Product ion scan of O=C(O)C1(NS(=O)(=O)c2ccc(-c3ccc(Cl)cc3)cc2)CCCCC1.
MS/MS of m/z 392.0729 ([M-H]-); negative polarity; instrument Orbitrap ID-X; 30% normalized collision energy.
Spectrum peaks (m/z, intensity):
(203.0260, 57)
(250.9929, 1000) [C12H8ClO2S-]
(266.0038, 781) [C12H9ClNO2S-]
(392.0723, 84) [C19H19ClNO4S-]
